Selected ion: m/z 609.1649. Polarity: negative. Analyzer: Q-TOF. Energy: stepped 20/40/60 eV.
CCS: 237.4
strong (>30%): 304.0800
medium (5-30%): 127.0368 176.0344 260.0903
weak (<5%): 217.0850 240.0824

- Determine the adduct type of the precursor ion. [2M-H]-
- Identify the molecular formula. C16H13F2NO3
- Propose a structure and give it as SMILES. O=C(Cc1ccc(F)c(F)c1)NCc1cccc(C(=O)O)c1
